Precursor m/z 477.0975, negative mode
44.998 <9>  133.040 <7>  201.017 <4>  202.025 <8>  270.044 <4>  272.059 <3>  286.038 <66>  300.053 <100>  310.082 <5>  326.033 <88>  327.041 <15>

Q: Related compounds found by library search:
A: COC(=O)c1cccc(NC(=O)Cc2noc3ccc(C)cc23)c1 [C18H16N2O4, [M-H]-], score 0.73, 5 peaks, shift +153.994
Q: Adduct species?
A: [M-H]-
Q: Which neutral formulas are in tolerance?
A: C24H19ClN4O5 (+0.8 ppm), C25H14F4N4O2 (-1.1 ppm), C12H22ClF2N8O6P (-1.8 ppm), C15H18ClF3N10OS (+4.5 ppm); 231 CHNOPSFCl formulas within 5 ppm
Q: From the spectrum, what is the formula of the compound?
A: C24H19ClN4O5
Q: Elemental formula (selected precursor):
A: C24H18ClN4O5-
Q: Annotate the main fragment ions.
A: 326.033 C16H9ClN3O3-, 300.053 C15H11ClN3O2-, 286.038 C14H9ClN3O2-, 270.044 C14H9ClN3O-, 202.025 C9H4N3O3-
Q: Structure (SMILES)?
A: C(C(=O)Nc1ccc2c(c1)OCCO2)n1c(=O)n(Cc2ccc(Cl)cc2)c(=O)c2ncccc21
Q: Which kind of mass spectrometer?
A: Orbitrap ID-X
Q: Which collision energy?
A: 30% (normalized)
